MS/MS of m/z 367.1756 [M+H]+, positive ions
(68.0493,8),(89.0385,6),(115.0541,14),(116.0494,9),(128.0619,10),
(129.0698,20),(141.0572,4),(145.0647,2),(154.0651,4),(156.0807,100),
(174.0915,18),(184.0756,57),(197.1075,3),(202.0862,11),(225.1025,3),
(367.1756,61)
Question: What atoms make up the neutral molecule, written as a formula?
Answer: C20H22N4O3
Question: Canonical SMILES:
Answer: CCc1nnc(C2CC(O)CN2C(=O)c2cc3ccc(C)cc3nc2C)o1
Question: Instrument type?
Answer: Orbitrap ID-X, MSn scans merged into one pseudo-MS2
Question: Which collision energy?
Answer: NCE 15/20/30/40/60 merged
